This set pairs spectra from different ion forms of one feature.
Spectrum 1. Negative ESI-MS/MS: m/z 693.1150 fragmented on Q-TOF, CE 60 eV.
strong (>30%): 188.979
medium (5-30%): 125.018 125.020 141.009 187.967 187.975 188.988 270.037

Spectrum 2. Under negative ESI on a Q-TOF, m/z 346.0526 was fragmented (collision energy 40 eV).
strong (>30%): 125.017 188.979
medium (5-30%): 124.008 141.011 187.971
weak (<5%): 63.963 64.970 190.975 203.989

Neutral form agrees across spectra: 347.0611 from 693.1150 as [2M-H]-, 347.0599 from 346.0526 as [M-H]-.
FORMULA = C14H18ClNO5S
FRAGMENTS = from the [M-H]- precursor, 203.989 C7H7ClNO2S-; 188.979 C7H6ClO2S-; 187.971 C7H5ClO2S-; 125.017 C7H6Cl-
SMILES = S(=O)(=O)(c1ccc(Cl)c(C)c1)N1CCCC1(COC)C(=O)O
